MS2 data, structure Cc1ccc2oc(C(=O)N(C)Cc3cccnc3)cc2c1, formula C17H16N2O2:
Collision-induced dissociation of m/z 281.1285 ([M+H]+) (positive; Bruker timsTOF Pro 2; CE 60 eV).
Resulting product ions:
m/z 159.0450:39 157.0523:19 156.0450:27 103.0548:100 94.0654:11 93.0580:26 92.0498:13 77.0391:30
